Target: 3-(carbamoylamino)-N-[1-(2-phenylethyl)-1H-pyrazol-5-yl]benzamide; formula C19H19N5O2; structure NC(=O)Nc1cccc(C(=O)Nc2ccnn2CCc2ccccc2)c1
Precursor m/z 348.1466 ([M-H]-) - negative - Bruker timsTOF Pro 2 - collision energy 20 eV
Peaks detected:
  m/z (Th)  Abundance
   201.078        999
   227.057         78
   244.084         68
   305.141        709
   348.147        265
Ion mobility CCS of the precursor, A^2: 186.6
